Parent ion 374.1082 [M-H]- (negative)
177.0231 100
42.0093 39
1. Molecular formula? C20H17N5OS
2. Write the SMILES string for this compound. n1nc(SCCC(=O)Nc2cccc3ccccc23)n(-c2ccccc2)n1
3. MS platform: Orbitrap ID-X
4. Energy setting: NCE 20
